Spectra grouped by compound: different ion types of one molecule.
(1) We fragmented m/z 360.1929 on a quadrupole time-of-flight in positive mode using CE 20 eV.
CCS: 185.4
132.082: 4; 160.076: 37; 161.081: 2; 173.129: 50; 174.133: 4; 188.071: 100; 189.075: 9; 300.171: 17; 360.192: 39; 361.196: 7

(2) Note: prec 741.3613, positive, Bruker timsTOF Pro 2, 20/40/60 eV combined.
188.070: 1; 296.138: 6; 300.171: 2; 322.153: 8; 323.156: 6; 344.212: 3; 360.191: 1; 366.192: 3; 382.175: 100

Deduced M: 359.1856 from 360.1929 as [M+H]+; 359.1860 from 741.3613 as [2M+Na]+.
Q: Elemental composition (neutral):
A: C19H25N3O4
Q: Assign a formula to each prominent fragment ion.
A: from the [2M+Na]+ precursor, 382.175 C19H25N3NaO4+; 322.153 C17H21N3NaO2+; 296.138 C15H19N3NaO2+
Q: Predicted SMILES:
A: CC(CC(=O)O)N1CCN(C(=O)CN2C(=O)CCc3ccccc32)CC1
Q: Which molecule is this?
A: 3-{4-[2-(2-oxo-1,2,3,4-tetrahydroquinolin-1-yl)acetyl]piperazin-1-yl}butanoic acid
